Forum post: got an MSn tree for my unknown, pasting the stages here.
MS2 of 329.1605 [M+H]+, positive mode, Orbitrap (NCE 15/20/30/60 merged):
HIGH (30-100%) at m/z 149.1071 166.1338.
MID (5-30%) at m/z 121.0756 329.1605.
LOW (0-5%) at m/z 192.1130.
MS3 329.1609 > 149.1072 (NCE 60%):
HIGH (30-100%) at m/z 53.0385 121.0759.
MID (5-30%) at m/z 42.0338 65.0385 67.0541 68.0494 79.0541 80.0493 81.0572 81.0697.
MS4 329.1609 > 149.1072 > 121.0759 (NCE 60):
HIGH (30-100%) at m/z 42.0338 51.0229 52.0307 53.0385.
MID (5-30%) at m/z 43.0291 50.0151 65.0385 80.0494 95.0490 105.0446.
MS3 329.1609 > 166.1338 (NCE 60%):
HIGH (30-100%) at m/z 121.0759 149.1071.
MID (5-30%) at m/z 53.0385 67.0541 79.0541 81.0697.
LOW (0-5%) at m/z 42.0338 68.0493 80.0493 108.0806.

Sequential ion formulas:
C17H21N4O3+ -(C8H8N2O3)-> C9H13N2+ -(C2H4)-> C7H9N2+
C17H21N4O3+ -(C8H5NO3)-> C9H16N3+
Which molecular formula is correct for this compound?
C17H20N4O3
What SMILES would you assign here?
O=C(NCc1nn(C)c2c1CCCC2)Nc1ccc2c(c1)OCO2
